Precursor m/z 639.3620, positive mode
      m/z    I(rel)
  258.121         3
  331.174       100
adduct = [2M+Na]+
neutral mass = 308.1848
formula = C15H24N4O3
groups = amide; alcohol; piperidine; imidazole
smiles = CNC(=O)CC1(O)CCCN(C(=O)c2cn(C(C)C)cn2)C1
instrument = Bruker timsTOF Pro 2
collision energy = 40 eV
ccs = 249.6
